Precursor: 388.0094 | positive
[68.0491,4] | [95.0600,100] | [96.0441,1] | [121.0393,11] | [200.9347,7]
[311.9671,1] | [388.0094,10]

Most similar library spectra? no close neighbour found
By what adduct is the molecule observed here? [M+H]+
Neutral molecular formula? C17H11BrFN3O2
Deduce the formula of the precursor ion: C17H12BrFN3O2+
Give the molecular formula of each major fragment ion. 200.9347 C7H3BrFO+, 121.0393 C6H5N2O+, 95.0600 C5H7N2+
Rings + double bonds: 13
What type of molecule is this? Organic oxygen compounds > Organooxygen compounds > Carbonyl compounds
Elucidated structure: c1(C(=O)Nc2cccnc2)cc(C(=O)c2c(F)cccc2Br)c[nH]1
What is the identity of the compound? ERK5-IN-2
Which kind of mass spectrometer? Orbitrap ID-X
Which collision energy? NCE 20/30/60 merged
